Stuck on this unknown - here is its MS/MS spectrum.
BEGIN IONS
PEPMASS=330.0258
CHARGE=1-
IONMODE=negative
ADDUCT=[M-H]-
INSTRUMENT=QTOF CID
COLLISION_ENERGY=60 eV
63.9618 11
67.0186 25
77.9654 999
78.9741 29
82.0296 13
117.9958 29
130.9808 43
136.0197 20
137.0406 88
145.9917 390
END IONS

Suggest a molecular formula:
C13H11F2NO5S
Compound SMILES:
O=C(O)CC(NS(=O)(=O)c1ccoc1)c1ccc(F)cc1F
Annotated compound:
(3S)-3-(2,4-difluorophenyl)-3-(furan-3-sulfonamido)propanoic acid
